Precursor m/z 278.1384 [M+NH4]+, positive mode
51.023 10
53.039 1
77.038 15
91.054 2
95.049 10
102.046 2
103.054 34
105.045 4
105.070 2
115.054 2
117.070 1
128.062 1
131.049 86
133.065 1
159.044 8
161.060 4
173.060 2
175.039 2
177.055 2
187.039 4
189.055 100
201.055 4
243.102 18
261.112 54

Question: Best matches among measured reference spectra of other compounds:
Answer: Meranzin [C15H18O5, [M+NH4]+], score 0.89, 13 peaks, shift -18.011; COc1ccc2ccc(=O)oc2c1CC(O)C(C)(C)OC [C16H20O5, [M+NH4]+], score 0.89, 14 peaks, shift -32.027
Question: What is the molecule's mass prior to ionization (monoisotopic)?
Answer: 260.1049
Question: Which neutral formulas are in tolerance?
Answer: C15H16O4 (-1.1 ppm), C9H17N4O3P (+2.9 ppm), C16H17FS (+4.1 ppm), C10H19F3O2S (-4.7 ppm); 11 CHNOPSFCl formulas within 5 ppm
Question: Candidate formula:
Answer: C15H16O4
Question: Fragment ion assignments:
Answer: 261.112 C15H17O4+; 243.102 C15H15O3+; 189.055 C11H9O3+; 159.044 C10H7O2+; 131.049 C9H7O+; 103.054 C8H7+; 77.038 C6H5+; 51.023 C4H3+
Question: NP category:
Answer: Shikimates and Phenylpropanoids > Coumarins > Simple coumarins
Question: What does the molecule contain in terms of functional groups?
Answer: ketone, methoxy, benzene ring
Question: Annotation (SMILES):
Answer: COc1ccc2ccc(=O)oc2c1CC(=O)C(C)C
Question: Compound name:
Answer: Isomeranzin
Question: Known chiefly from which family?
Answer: Rutaceae
Question: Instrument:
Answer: Orbitrap ID-X, MSn scans merged into one pseudo-MS2
Question: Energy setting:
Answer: stepped or merged NCE 15/20/40/60
